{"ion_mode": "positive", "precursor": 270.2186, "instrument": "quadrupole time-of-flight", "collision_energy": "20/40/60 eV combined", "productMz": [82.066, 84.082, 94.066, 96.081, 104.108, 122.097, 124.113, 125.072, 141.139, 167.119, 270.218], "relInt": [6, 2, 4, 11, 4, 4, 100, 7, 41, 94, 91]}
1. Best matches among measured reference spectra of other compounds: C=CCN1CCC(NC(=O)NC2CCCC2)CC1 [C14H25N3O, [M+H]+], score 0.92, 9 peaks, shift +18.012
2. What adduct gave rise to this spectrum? [M+H]+
3. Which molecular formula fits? C14H27N3O2
4. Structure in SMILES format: C=CCN1CCC(NC(=O)NC(CO)C(C)C)CC1
